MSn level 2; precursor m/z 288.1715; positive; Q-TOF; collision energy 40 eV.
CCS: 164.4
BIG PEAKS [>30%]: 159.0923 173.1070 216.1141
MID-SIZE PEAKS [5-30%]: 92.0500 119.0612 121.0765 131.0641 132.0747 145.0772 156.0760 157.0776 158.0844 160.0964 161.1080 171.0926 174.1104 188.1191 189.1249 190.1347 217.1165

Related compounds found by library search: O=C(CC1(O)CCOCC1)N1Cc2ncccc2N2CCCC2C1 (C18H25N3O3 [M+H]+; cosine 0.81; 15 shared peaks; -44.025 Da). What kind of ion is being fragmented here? [M+H]+. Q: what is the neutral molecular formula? C16H21N3O2. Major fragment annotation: 216.1141 C12H14N3O+; 173.1070 C11H13N2+; 159.0923 C10H11N2+. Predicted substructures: amide, alcohol, pyridine, pyrrolidine. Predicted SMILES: O=C(C(O)C1CC1)N1Cc2ncccc2N2CCCC2C1. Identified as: 2-cyclopropyl-2-hydroxy-1-[(6S)-2,8,11-triazatricyclo[8.4.0.0,2,6]tetradeca-1(14),10,12-trien-8-yl]ethan-1-one.
